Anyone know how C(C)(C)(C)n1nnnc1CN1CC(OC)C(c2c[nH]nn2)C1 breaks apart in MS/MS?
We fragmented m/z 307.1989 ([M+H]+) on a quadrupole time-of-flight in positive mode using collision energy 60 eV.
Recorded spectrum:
strong (>30%): 80.050 [C5H6N+] 92.050 [C6H6N+] 94.065 [C6H8N+] 121.076
medium (5-30%): 65.040 [C5H5+] 68.050 [C4H6N+] 77.039 78.034 [C5H4N+] 82.065 [C5H8N+] 86.061 [C4H8NO+] 93.057 [C6H7N+] 95.060 107.061 [C6H7N2+] 109.052 [C4H5N4+] 112.076 [C6H10NO+] 124.076 149.083 [C7H9N4+] 181.108 [C8H13N4O+]
weak (<5%): 108.068 [C6H8N2+] 137.083 [C6H9N4+]
